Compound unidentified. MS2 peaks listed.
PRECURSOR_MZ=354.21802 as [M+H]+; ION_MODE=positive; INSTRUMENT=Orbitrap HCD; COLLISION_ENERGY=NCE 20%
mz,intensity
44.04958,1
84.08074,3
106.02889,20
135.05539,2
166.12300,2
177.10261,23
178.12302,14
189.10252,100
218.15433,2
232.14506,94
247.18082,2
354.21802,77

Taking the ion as [M+H]+, the neutral mass is 354.21802 - 1.0073 = 353.2107 Da.
15 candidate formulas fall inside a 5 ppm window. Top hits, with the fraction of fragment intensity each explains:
C21H27N3O2 +1.2 ppm, 100%
C15H33Cl2N5 -1.6 ppm, 91%
C18H28FN3O3 -2.1 ppm, 100%
C11H25F2N9O2 +2.3 ppm, 39%
C16H28ClN7 +3.6 ppm, 91%
Tie-break: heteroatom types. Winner C21H27N3O2 (+1.2 ppm, RDBE 10); runner-up C18H28FN3O3 needs more element kinds.
With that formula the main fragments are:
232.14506 C13H18N3O+, loss of C8H10O
189.10252 C11H13N2O+, loss of C10H15NO
178.12302 C11H16NO+, loss of C10H12N2O
177.10261 C10H13N2O+, loss of C11H15NO
106.02889 C6H4NO+, loss of C15H24N2O
Here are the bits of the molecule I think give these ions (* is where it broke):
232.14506 *CCNC1CCN(C(=O)c2ccncc2)CC1
189.10252 *C1CCN(C(=O)c2ccncc2)CC1
178.12302 *C(*)NCCOc1cc(C)ccc1C
177.10261 *CCN(CC*)C(=O)c1ccncc1
Identified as c1(C)ccc(C)c(OCCNC2CCN(C(=O)c3ccncc3)CC2)c1 (molecular formula C21H27N3O2).
